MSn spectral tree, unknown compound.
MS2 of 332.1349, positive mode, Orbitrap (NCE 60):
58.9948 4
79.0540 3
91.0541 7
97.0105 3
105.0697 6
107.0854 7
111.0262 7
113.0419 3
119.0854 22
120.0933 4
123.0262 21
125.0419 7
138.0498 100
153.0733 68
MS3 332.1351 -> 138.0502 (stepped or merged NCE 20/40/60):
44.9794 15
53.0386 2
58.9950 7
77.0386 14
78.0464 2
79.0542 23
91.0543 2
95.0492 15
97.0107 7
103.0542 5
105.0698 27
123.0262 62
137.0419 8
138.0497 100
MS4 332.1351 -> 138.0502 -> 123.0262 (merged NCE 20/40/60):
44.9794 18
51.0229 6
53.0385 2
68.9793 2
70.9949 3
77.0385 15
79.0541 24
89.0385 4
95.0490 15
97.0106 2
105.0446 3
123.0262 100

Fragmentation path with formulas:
C15H26NO3S2+ -(C7H16NO3S)-> C8H10S+ -(CH3)-> C7H7S+
Adduct	[M+H]+
Formula	C15H25NO3S2
Smiles	CC(C)(C)c1ccc(CNCC2(O)CCS(=O)(=O)CC2)s1
